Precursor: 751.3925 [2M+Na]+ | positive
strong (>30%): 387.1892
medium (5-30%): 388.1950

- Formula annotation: C20H24N6O
- Major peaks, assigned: 387.1892 C20H24N6NaO+
- Instrument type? Bruker timsTOF Pro 2
- Energy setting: 40 eV
- CCS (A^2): 274.2
